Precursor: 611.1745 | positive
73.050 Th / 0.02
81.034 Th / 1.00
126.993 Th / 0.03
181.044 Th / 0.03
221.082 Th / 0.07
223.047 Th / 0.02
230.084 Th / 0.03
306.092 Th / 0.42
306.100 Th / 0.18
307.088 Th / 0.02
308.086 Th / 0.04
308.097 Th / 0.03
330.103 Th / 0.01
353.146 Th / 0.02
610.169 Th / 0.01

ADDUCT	[2M+H]+
NEUTRAL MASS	305.0834
FORMULA	C14H15N3O3S
SMILES	CC(=O)Nc1nc(C(=O)N(Cc2ccco2)C2CC2)cs1
INSTRUMENT	Bruker timsTOF Pro 2
COLLISION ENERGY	stepped 20/40/60 eV
CCS	235.8
